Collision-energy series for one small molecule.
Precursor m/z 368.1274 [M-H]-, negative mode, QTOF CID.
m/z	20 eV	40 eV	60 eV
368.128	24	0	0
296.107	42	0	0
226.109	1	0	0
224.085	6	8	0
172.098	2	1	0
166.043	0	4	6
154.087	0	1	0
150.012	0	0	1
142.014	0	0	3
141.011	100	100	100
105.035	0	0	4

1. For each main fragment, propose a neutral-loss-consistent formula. 296.107 C15H19ClNO3-; 141.011 C7H6ClO-
2. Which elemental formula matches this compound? C18H24ClNO5
3. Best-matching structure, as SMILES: Cc1cc(Cl)ccc1OC(C)C(=O)N(CCC(=O)O)C1CCOCC1
